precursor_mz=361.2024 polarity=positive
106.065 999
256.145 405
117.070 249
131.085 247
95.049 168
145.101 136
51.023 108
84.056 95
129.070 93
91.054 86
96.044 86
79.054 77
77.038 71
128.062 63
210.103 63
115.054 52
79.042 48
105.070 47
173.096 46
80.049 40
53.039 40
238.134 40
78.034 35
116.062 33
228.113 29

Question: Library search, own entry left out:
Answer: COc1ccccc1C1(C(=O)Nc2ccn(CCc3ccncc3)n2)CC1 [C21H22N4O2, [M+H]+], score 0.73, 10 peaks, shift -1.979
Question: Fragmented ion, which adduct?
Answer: [M+H]+
Question: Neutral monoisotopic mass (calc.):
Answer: 360.1950
Question: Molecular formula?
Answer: C22H24N4O
Question: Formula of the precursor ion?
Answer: C22H25N4O+
Question: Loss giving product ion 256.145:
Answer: C7H7N
Question: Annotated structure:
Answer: Cc1ccccc1C1(C(=O)Nc2ccn(CCc3ccncc3)n2)CCC1
Question: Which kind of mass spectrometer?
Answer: Orbitrap ID-X, MSn scans merged into one pseudo-MS2
Question: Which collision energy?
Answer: merged NCE 15/20/40/60
